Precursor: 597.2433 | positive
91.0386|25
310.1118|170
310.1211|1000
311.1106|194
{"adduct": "[2M+Na]+", "formula": "C15H17N3O3", "groups": "amide, alcohol, benzene ring, pyrazole", "smiles": "Cn1cc(C(=O)N2CCOc3ccccc3C2CO)cn1", "instrument": "Bruker timsTOF Pro 2", "collision_energy": "40 eV", "ccs": "245.3"}
